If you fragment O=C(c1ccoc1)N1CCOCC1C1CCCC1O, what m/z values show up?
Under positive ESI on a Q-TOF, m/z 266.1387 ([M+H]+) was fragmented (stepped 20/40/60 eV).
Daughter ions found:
mass_to_charge <- c(95.0134, 138.0557, 159.0421, 180.0663, 248.1288, 266.1383)
height <- c(100, 10, 2, 15, 47, 4)
assignment <- c("C5H3O2+", "C7H8NO2+", NA, "C9H10NO3+", "C14H18NO3+", "C14H20NO4+")
Collision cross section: 154.8
